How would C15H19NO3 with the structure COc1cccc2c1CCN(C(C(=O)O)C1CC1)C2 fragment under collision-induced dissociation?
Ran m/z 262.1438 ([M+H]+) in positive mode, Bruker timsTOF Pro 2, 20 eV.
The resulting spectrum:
[262.1443;100, 216.1389;32, 164.1075;28, 176.1074;9, 128.0707;7, 135.0809;5, 190.1229;4, 244.1339;4, 215.1070;3, 162.0920;3, 99.0443;3, 110.0602;2, 149.0963;2, 233.1174;2, 187.1120;2]
